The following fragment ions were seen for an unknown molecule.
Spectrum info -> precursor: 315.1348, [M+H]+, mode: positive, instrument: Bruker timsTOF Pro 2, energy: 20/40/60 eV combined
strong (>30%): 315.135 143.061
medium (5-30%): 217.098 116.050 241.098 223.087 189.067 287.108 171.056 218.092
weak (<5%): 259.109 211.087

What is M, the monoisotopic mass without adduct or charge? 314.1267
Fragment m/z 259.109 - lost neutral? C3H4O
Give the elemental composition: C17H18N2O4
What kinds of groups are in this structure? ester; amide; benzene ring; pyridine
2D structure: CCOC(=O)c1cc(NC(=O)C2CCCO2)c2ccccc2n1
